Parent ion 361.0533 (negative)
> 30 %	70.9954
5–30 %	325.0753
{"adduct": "[M+Cl]-", "formula": "C16H14N4O2S", "fragments": "325.0753 C16H13N4O2S-", "neutral_losses": "ClH (hydrogen chloride) to 325.0753", "groups": "amide, benzene ring, pyridine", "smiles": "Cc1nnsc1C(=O)NCc1cccc(Oc2ccccn2)c1", "instrument": "Orbitrap ID-X", "collision_energy": "NCE 20"}
